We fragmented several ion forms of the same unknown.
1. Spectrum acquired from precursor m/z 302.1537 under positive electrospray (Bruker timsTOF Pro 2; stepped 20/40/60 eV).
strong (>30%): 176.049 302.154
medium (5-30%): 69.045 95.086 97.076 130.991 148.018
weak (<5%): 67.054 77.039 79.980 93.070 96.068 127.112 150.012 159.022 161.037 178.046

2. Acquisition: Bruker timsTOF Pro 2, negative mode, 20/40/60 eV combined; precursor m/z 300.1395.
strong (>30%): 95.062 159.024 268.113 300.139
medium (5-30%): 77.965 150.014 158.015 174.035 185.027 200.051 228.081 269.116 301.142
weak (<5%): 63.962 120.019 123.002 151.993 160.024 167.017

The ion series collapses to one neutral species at 301.1464 from 302.1537 as [M+H]+, 301.1468 from 300.1395 as [M-H]-.
Formula: C13H23N3O3S
Fragments: from the [M+H]+ precursor, 148.018 C3H6N3O2S+; 130.991 C3H3N2O2S+; 97.076 C5H9N2+; 95.086 C7H11+; 69.045 C3H5N2+
Smiles: n1cc(S(=O)(=O)NC2CC(C)(OC)C2(C)C)cn1CC
